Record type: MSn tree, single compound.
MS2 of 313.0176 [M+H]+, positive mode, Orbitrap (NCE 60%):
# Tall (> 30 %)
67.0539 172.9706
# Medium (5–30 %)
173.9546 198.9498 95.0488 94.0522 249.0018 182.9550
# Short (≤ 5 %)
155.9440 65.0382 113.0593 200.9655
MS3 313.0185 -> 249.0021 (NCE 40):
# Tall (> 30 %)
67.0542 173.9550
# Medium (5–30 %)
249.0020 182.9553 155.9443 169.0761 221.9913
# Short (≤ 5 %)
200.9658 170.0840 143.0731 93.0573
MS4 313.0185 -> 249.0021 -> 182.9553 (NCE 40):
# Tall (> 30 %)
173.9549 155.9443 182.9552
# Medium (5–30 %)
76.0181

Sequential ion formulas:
C12H14BrN2O3+ -(CH4O3)-> C11H10BrN2+ -(C5H6)-> C6H4BrN2+
Suggest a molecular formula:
C12H13BrN2O3
Best-matching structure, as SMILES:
O=C(O)C1CCC(C(=O)Nc2ccc(Br)cn2)C1
